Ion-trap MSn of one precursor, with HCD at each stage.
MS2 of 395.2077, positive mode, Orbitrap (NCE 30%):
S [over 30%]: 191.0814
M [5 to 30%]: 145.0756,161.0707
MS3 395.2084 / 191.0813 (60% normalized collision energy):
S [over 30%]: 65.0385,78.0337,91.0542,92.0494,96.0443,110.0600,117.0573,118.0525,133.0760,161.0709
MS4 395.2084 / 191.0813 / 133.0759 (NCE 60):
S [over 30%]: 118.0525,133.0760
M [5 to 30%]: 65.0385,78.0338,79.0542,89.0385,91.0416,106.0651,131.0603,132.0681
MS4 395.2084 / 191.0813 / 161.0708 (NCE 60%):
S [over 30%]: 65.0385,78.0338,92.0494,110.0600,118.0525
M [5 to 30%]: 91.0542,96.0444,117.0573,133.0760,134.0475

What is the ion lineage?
C22H27N4O3+, minus C12H16N2O gives C10H11N2O2+, minus C2H2O2 gives C8H9N2+
C22H27N4O3+, minus C12H16N2O gives C10H11N2O2+, minus CH2O gives C9H9N2O+
{"adduct": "[M+H]+", "formula": "C22H26N4O3", "smiles": "Cc1ccc(N2CCCC(NC(=O)c3cccnc3N3CCOCC3)C2=O)cc1"}
